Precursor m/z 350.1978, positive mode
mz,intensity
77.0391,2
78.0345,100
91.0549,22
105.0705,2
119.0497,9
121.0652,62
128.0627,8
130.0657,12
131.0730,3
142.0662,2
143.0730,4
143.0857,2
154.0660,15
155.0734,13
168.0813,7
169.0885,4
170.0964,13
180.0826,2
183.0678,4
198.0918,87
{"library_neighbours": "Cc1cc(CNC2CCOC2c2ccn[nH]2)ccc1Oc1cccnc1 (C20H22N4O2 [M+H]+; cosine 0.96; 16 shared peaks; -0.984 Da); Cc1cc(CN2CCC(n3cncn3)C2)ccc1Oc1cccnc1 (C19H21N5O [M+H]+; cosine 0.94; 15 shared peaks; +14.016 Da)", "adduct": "[M+H]+", "candidate_formulas": "C20H23N5O (+0.8 ppm), C14H28ClF4N3 (-0.8 ppm), C12H24F5N5O (+1.2 ppm), C17H33ClNO2P (-9.2 ppm); 31 CHNOPSFCl formulas within 10 ppm", "formula": "C20H23N5O", "fragments": "198.0918 C13H12NO+; 154.0660 C11H8N+; 121.0652 C8H9O+; 91.0549 C7H7+; 78.0345 C5H4N+", "smiles": "Cc1cc(CN2CCC(n3cncn3)CC2)ccc1Oc1cccnc1", "instrument": "Bruker timsTOF Pro 2", "collision_energy": "60 eV", "ccs": "192.1"}
